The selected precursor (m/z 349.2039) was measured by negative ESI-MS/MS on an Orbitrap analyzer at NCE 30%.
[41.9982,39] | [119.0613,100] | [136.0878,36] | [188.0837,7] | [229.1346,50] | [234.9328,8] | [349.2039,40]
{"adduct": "[M-H]-", "formula": "C21H26N4O", "smiles": "O=C(NC1CCc2nc[nH]c2C1)NC1C2CCC1Cc1ccccc1C2"}
